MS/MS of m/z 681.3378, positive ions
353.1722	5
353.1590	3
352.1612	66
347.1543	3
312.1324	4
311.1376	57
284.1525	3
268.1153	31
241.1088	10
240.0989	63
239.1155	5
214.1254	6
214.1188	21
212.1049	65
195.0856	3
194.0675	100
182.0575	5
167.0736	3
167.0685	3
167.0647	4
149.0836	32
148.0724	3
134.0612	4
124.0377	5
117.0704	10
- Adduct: [2M+Na]+
- Which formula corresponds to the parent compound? C18H23N3O3
- Output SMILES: Cc1noc(C)c1NC(=O)N(CCCO)C1CCc2ccccc21
- MS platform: Bruker timsTOF Pro 2
- Collision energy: 60 eV
- Collision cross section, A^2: 258.0
